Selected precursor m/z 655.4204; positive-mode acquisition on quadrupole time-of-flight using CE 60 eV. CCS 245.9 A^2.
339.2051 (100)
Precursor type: [2M+Na]+. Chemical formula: C19H28N2O2. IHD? 7.
